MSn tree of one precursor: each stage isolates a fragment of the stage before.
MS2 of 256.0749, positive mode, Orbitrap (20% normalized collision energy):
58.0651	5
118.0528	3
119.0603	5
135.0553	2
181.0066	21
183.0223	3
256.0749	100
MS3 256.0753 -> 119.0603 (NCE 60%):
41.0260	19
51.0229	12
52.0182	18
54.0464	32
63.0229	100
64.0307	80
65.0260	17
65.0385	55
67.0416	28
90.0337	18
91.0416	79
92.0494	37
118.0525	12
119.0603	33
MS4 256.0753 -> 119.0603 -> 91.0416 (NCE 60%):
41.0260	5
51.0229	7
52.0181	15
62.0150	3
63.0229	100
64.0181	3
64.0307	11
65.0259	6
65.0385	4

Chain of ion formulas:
C10H14N3O3S+ -(C3H7NO3S)-> C7H7N2+ -(CH2N)-> C6H5N+
1. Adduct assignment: [M+H]+
2. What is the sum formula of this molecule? C10H13N3O3S
3. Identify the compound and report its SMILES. c1[nH]c2ncccc2c1S(=O)(=O)NCC(C)O
